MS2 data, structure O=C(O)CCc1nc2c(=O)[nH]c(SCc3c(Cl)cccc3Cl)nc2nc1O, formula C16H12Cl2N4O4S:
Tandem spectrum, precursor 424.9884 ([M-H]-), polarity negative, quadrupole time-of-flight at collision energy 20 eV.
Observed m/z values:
strong (>30%): 424.989 222.022 380.999 345.023
medium (5-30%): 389.012 221.015
weak (<5%): 311.035
CCS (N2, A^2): 196.6
